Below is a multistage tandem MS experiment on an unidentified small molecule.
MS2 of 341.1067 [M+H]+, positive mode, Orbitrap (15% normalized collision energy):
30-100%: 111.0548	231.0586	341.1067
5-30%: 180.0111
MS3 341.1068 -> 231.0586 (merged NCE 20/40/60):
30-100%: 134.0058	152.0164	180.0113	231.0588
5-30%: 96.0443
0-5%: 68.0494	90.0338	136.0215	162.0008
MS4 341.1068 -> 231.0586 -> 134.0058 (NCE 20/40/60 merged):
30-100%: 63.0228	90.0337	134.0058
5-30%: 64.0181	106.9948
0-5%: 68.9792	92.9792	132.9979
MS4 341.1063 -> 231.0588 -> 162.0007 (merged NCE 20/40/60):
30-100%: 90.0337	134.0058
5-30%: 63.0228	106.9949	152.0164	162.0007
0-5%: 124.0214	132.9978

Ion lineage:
C17H17N4O2S+ -(C5H6N2O)-> C12H11N2OS+ -(C5H7NO)-> C7H4NS+
C17H17N4O2S+ -(C5H6N2O)-> C12H11N2OS+ -(C4H7N)-> C8H4NOS+
{"formula": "C17H16N4O2S", "smiles": "Cc1nccc(OC2CCN(C(=O)c3nc4ccccc4s3)C2)n1"}
